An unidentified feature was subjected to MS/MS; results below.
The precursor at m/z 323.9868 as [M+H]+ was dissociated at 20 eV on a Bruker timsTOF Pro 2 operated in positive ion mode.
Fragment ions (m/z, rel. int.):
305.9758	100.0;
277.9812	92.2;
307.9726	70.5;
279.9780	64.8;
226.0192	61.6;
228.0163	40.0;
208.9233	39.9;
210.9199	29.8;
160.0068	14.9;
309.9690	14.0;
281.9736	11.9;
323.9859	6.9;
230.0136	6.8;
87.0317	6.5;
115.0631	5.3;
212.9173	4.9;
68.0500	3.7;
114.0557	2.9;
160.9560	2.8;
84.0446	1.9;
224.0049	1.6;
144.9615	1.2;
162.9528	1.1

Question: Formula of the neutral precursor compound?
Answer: C11H11Cl2NO4S
Question: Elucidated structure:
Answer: O=C(O)C1CCN(S(=O)(=O)c2c(Cl)cccc2Cl)C1
